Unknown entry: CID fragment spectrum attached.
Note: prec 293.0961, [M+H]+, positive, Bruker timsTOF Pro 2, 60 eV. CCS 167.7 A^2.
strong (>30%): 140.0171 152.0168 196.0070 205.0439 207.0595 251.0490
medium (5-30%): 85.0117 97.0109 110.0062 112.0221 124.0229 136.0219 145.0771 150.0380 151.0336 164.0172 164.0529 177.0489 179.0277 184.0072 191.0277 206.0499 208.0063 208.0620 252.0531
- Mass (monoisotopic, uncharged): 292.0882
- Precursor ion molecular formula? C14H17N2O3S+
- Base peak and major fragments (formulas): 251.0490 C11H11N2O3S+, 207.0595 C10H11N2OS+, 205.0439 C10H9N2OS+, 191.0277 C9H7N2OS+, 179.0277 C8H7N2OS+, 177.0489 C9H9N2S+, 151.0336 C7H7N2S+
- Composition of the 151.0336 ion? C7H7N2S+
- Detected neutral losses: C3H6 (propene) to 251.0490, C4H8O2 (C4H8O2) to 205.0439
- Formula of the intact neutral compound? C14H16N2O3S
- Equivalents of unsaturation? 8
- Structural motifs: ester; thiophene; pyrimidine
- Resolved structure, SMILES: c12nc3n(c(=O)c1c(C)c(C(=O)OC(C)C)s2)CCC3
